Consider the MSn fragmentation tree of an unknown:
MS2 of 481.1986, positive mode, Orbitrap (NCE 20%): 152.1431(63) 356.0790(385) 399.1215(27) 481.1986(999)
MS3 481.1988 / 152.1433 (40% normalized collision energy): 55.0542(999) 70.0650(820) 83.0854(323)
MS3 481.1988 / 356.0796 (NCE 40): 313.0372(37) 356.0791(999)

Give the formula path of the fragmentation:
C26H30ClN4O3+, minus C16H12ClN3O3 gives C10H18N+
C26H30ClN4O3+, minus C8H15N gives C18H15ClN3O3+
1. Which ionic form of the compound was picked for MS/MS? [M+H]+
2. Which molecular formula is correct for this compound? C26H29ClN4O3
3. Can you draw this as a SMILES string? COC(=O)c1ccc2c(=O)n(-c3ccc(Cl)cc3)c(N3CCN(C4CCCCC4)CC3)nc2c1
